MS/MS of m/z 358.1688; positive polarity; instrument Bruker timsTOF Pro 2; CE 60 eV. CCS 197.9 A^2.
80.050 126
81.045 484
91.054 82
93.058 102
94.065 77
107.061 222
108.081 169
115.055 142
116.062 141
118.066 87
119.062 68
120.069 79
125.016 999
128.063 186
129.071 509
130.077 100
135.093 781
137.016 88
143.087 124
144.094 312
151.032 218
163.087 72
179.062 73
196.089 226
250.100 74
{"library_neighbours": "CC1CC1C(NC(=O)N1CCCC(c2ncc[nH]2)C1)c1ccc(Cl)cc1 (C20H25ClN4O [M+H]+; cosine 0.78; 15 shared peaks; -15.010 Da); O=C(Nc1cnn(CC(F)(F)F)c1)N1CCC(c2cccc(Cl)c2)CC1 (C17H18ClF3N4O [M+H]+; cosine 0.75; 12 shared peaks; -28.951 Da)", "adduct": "[M+H]+", "neutral_mass": "357.1608", "formula": "C20H24ClN3O", "diagnostic_ions": "125.016 = chlorobenzyl", "groups": "amide, benzene ring, piperidine, pyrazole, aryl chloride", "smiles": "CC1c2cn[nH]c2CCC1C(=O)N1CCC(c2ccc(Cl)cc2)CC1", "name": "5-[4-(4-chlorophenyl)piperidine-1-carbonyl]-4-methyl-4,5,6,7-tetrahydro-1H-indazole"}
